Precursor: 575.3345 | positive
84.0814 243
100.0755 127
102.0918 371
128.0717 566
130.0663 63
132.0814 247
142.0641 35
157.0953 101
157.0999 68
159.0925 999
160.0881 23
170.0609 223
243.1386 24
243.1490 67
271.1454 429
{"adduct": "[2M+H]+", "formula": "C16H21N3O2", "fragments": "271.1454 C16H19N2O2+, 159.0925 C10H11N2+, 132.0814 C9H10N+, 128.0717 C6H10NO2+, 102.0918 C5H12NO+", "groups": "amide; alcohol; primary amine; benzene ring; indole; piperidine", "smiles": "NC(Cc1c[nH]c2ccccc12)C(=O)N1CCCC(O)C1", "instrument": "Bruker timsTOF Pro 2", "collision_energy": "60 eV", "ccs": "228.8"}
